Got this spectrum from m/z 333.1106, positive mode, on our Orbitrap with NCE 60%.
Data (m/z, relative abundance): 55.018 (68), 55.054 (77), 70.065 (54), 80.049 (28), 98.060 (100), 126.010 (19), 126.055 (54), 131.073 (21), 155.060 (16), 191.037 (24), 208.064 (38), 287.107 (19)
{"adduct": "[M+H]+", "formula": "C16H17ClN4O2", "smiles": "Cc1cn(-c2ccc(Cl)cc2)nc1NC(=O)C1CCNC(=O)C1"}
